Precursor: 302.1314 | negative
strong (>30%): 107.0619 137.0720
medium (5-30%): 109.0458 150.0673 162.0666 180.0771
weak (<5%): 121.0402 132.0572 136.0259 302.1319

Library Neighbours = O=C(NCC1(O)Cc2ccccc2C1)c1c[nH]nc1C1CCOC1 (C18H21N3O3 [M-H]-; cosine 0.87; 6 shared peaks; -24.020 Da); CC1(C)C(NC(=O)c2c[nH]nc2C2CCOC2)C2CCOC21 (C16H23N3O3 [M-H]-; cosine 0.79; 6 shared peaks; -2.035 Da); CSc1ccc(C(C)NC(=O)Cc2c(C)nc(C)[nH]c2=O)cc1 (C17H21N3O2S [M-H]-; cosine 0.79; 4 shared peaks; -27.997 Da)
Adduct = [M-H]-
Candidate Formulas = C16H18FN3O2 (+1.2 ppm), C13H19F2N3O3 (-2.5 ppm), C19H17N3O (+5.0 ppm); 28 CHNOPSFCl formulas within 10 ppm
Formula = C16H18FN3O2
Fragments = 180.0771 C8H10N3O2-; 162.0666 C8H8N3O-; 150.0673 C7H8N3O-; 137.0720 C7H9N2O-; 109.0458 C7H6F-; 107.0619 C6H7N2-
Rdbe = 9
Smiles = O=C(NCCc1cccc(F)c1)c1c[nH]nc1C1CCOC1
Name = N-[2-(3-fluorophenyl)ethyl]-3-(oxolan-3-yl)-1H-pyrazole-4-carboxamide
Instrument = Bruker timsTOF Pro 2
Collision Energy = 40 eV
Ccs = 177.6
